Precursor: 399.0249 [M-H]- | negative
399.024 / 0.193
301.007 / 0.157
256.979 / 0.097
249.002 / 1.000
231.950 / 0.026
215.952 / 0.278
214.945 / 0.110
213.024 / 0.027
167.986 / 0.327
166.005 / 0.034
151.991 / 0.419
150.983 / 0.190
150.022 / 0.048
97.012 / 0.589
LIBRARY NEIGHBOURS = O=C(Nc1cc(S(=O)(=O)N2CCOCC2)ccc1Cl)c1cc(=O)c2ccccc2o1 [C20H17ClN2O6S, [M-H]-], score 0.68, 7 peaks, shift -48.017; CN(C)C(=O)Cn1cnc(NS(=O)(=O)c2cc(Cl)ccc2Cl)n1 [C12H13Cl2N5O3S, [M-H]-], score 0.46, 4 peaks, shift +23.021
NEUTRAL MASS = 400.0318
FORMULA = C16H17ClN2O4S2
FRAGMENTS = 301.007 C11H10ClN2O4S-; 215.952 C7H3ClNO3S-; 214.945 C7H2ClNO3S-; 151.991 C7H3ClNO-; 97.012 C5H5S-
SMILES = Cc1ccc(C(=O)Nc2ccc(Cl)c(S(=O)(=O)N3CCOCC3)c2)s1
INSTRUMENT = Bruker timsTOF Pro 2
COLLISION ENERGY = 40 eV
CCS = 191.3
